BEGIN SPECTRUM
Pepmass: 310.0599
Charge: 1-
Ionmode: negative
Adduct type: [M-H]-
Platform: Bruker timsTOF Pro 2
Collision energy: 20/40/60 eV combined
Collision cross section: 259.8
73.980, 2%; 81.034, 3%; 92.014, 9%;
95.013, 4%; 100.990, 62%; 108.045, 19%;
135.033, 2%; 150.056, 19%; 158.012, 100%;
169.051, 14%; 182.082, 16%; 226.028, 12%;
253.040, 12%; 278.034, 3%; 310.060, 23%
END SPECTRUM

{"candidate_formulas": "C13H14ClN3O4 (-0.3 ppm), C10H15ClFN3O5 (-4.0 ppm), C11H10F5N3O2 (-6.9 ppm); 60 CHNOPSFCl formulas within 10 ppm", "formula": "C13H14ClN3O4", "precursor_ion": "C13H13ClN3O4-", "fragments": "182.082 C9H12NO3-, 158.012 C5H5ClN3O-, 150.056 C8H8NO2-, 100.990 C3H2ClN2-, 95.013 C5H3O2-", "smiles": "COC(=O)c1cc(CN(C)C(=O)c2[nH]ncc2Cl)oc1C"}
